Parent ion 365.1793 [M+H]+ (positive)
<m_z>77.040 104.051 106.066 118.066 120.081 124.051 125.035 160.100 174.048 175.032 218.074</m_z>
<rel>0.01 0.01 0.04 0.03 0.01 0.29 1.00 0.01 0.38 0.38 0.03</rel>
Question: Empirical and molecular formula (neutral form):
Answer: C18H22F2N4O2
Question: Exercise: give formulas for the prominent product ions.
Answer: 175.032 C6H5F2N2O2+, 174.048 C6H6F2N3O+, 125.035 C5H5N2O2+
Question: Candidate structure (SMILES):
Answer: CCC1CN(c2ccccc2)CCN1C(=O)c1cc(OC(F)F)n(C)n1
Question: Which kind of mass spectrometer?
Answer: Bruker timsTOF Pro 2
Question: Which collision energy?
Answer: 60 eV
Question: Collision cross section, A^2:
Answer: 187.7
